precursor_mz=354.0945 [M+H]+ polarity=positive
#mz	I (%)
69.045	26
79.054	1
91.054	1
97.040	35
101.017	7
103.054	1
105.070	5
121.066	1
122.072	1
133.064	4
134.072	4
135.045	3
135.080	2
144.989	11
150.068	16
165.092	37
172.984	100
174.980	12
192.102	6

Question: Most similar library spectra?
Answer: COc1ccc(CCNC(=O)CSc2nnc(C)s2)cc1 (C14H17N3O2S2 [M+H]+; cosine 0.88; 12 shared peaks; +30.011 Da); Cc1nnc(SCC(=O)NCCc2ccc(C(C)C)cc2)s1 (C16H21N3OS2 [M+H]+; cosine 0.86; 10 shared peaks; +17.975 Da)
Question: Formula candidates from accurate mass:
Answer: C13H19ClF2N3O2P (+0.2 ppm), C8H16F4N5O4P (-1.1 ppm), C15H19N3O3S2 (+1.2 ppm), C10H23ClF2N3O2PS (-9.3 ppm), C11H20F4NO3PS (+9.8 ppm); 103 CHNOPSFCl formulas within 10 ppm
Question: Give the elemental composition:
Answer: C15H19N3O3S2
Question: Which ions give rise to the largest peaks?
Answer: 192.102 C11H14NO2+, 172.984 C5H5N2OS2+, 165.092 C10H13O2+, 144.989 C4H5N2S2+, 101.017 C3H5N2S+
Question: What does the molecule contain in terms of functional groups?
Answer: amide; methoxy; thioether; benzene ring
Question: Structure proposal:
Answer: COc1ccc(CCNC(=O)CSc2nnc(C)s2)cc1OC
Question: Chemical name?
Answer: N-[2-(3,4-dimethoxyphenyl)ethyl]-2-[(5-methyl-1,3,4-thiadiazol-2-yl)sulfanyl]acetamide
Question: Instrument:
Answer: Bruker timsTOF Pro 2
Question: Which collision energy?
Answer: 40 eV
Question: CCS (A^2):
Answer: 167.6
